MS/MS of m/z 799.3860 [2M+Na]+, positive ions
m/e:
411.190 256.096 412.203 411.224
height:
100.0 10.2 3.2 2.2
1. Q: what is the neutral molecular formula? C21H28N2O5
2. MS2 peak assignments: 411.190 C21H28N2NaO5+; 256.096 C15H14NO3+
3. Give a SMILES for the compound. Cc1ccc(N2CCC(C(=O)N(CCC(=O)O)C3CCOCC3)C2=O)cc1C
4. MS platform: Bruker timsTOF Pro 2
5. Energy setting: stepped 20/40/60 eV
6. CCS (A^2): 283.5
